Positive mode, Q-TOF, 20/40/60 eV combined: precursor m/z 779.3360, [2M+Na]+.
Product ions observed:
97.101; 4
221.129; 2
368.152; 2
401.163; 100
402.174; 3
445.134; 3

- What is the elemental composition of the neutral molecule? C18H26N4O3S
- Identify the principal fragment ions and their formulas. 97.101 C7H13+
- What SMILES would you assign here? Cn1ncnc1COc1ccc(S(=O)(=O)NC2CCCCCCC2)cc1
- Which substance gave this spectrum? N-cyclooctyl-4-[(1-methyl-1H-1,2,4-triazol-5-yl)methoxy]benzene-1-sulfonamide
